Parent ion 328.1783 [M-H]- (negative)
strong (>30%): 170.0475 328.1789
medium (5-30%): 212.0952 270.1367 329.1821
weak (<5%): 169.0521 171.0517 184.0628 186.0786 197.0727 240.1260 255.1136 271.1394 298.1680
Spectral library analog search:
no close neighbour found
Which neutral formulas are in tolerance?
C17H23N5O2 (+1.2 ppm), C17H31NOS2 (+2.6 ppm), C17H28FNO2S (+9.4 ppm); 27 CHNOPSFCl formulas within 10 ppm
Composition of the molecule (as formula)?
C17H23N5O2
Which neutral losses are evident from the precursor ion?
CH2O (formaldehyde) to 298.1680
What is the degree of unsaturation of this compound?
9
Substructures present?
alcohol; pyridine
Structure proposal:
OCC1CC(Nc2nc3cccnc3nc2NC2CC(CO)C2)C1
Instrument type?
Bruker timsTOF Pro 2
Which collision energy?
stepped 20/40/60 eV
CCS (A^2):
184.2
